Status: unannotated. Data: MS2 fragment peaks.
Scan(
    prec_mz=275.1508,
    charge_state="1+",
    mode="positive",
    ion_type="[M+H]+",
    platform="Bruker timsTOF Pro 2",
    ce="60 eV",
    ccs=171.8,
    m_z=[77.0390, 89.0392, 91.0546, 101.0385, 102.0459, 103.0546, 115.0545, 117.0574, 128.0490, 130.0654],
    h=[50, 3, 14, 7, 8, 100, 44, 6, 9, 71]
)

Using [M+H]+, the arithmetic 275.1508 - 1.0073 gives 274.1435 Da for M.
Q: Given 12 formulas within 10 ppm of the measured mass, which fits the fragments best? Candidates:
C14H18N4O2 +2.0 ppm, 100%
C11H19FN4O3 -2.2 ppm, 25%
C12H23N2O3P -4.0 ppm, 25%
Since C14H18N4O2 explains more fragment intensity than any rival, it was chosen (+2.0 ppm, RDBE 8).
Sub-formulas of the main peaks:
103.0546 C8H7+, loss of C6H12N4O2
102.0459 C8H6+, loss of C6H13N4O2
101.0385 C8H5+, loss of C6H14N4O2
91.0546 C7H7+, loss of C7H12N4O2; benzyl/tropylium
77.0390 C6H5+, loss of C8H14N4O2; phenyl
Substructure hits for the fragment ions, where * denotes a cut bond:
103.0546 *C=Cc1ccccc1
102.0459 *C=Cc1ccccc1
101.0385 *C=Cc1ccccc1
77.0390 *c1ccccc1
Answer: C14H18N4O2, CCOCC(O)Cn1nnnc1C=Cc1ccccc1
